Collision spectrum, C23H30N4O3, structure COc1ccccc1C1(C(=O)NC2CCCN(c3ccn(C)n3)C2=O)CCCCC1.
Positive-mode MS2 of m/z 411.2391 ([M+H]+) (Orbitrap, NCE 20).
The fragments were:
<Mz>189.1274 121.0647 195.1240 411.2386</Mz>
<y>100 29 8 7</y>
<label>"C13H17O+" "C8H9O+" "C9H15N4O+" "C23H31N4O3+"</label>
